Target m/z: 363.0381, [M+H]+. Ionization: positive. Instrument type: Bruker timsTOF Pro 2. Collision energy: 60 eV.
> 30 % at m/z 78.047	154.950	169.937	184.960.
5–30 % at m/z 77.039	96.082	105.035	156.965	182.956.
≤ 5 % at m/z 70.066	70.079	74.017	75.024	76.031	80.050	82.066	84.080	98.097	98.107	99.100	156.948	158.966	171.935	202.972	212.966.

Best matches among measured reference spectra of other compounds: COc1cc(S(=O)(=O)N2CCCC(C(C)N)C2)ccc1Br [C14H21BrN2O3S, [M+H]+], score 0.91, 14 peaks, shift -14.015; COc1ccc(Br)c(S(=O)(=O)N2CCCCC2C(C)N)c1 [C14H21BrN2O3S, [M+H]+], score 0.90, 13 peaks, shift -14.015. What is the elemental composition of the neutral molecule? C13H19BrN2O3S. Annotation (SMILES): O(C)c1cc(S(=O)(=O)N2CCCC2CNC)ccc1Br.
